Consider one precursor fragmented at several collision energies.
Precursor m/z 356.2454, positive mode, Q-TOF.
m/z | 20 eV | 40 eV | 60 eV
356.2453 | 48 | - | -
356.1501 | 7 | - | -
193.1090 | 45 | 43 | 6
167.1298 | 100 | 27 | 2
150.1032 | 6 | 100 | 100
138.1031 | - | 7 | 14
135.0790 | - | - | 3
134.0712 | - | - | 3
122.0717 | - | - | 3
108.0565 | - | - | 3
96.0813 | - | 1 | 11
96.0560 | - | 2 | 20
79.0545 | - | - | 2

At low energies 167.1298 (C8H15N4+) dominates the spectrum; 150.1032 (C8H12N3+) does so at high energies.
{"adduct": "[M+H]+", "fragments": "193.1090 C9H13N4O+; 167.1298 C8H15N4+; 150.1032 C8H12N3+; 138.1031 C7H12N3+; 96.0560 C4H6N3+", "formula": "C20H29N5O", "smiles": "CC(C)c1ccc(CCNC(=O)NCc2nnc3n2CCCCC3)cc1"}
